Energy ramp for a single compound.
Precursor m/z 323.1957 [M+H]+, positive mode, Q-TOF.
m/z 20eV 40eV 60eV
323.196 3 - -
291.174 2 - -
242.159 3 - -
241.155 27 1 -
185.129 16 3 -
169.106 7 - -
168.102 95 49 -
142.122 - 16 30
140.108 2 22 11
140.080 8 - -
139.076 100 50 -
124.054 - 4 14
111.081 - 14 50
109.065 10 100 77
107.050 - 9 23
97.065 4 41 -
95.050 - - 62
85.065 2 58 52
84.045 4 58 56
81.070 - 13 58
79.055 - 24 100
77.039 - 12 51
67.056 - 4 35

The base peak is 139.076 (C8H11O2+) when the collision energy is low and 79.055 (C6H7+) when it is high.
formula	C17H26N2O4
smiles	COCC(NC(=O)N1CCCOC2CCCC21)c1ccc(C)o1
